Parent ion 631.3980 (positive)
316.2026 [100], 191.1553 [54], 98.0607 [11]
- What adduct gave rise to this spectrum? [2M+H]+
- what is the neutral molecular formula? C18H25N3O2
- What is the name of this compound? (2R)-N-[2-methyl-5-(piperidin-1-yl)phenyl]-6-oxopiperidine-2-carboxamide
- Structure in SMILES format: Cc1ccc(N2CCCCC2)cc1NC(=O)C1CCCC(=O)N1
- MS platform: Bruker timsTOF Pro 2
- Collision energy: 60 eV
- CCS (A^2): 239.4
